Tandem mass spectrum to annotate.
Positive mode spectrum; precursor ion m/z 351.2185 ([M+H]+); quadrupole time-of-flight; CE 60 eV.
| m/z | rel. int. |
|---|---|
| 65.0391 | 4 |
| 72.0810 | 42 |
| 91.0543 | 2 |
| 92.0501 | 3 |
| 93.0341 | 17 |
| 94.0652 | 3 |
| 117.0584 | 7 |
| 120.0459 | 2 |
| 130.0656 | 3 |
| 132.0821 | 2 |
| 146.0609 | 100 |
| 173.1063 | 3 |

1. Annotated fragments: 146.0609 C9H8NO+, 130.0656 C9H8N+, 117.0584 C8H7N+, 72.0810 C4H10N+, 65.0391 C5H5+
2. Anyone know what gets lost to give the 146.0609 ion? C12H19N3
3. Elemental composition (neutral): C21H26N4O
4. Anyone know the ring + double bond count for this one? 11
5. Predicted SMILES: CC(c1nc2ccccc2o1)N(C)CC1CCN(C)C1c1cccnc1
